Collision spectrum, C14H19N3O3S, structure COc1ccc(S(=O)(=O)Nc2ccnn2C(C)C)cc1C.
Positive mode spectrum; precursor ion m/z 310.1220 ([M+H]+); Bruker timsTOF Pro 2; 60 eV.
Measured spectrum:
77.0392 38
83.0485 32
91.0549 100
106.0417 15
107.0496 46
121.0654 16
122.0727 18
132.0687 23
158.0718 15
160.0635 33
186.0665 22
187.0745 39
